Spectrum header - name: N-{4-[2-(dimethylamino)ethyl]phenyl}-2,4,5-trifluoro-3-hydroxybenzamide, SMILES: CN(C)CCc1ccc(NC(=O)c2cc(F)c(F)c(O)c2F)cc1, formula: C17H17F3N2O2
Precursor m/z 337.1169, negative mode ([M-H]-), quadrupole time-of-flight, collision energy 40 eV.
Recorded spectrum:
(99.0054,2) [C5HF2-]
(127.0007,24)
(128.0089,8)
(145.9988,29) [C6HF3O-]
(147.0064,100) [C6H2F3O-]
(211.0439,25)
(230.0412,3)
(231.0514,2)
(258.0378,29) [C14H6F2NO2-]
(259.0452,79) [C14H7F2NO2-]
(279.0512,21) [C14H8F3NO2-]
(337.1171,11) [C17H16F3N2O2-]
CCS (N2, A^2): 186.7
